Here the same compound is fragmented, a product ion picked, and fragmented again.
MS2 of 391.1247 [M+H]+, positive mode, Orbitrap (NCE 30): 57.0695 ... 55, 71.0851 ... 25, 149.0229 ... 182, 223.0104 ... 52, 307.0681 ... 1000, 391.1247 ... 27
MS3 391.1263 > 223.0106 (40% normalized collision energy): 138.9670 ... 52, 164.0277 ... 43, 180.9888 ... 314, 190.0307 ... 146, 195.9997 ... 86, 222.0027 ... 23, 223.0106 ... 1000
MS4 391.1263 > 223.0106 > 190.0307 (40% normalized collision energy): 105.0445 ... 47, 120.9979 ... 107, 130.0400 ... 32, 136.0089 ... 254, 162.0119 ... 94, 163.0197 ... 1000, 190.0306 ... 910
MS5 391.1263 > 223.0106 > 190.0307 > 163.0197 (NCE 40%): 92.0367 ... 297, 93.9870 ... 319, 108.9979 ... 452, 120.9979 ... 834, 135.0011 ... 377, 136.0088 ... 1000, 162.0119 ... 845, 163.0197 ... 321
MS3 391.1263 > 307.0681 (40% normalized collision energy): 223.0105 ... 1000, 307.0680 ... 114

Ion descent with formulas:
C18H23N4O2S2+ -(C10H16O2)-> C8H7N4S2+ -(HS)-> C8H6N4S+ -(CHN)-> C7H5N3S+
C18H23N4O2S2+ -(C5H8O)-> C13H15N4OS2+
Q: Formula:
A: C18H22N4O2S2
Q: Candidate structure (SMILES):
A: CC(C)CC(=O)Nc1nc2cc3sc(NC(=O)CC(C)C)nc3cc2s1
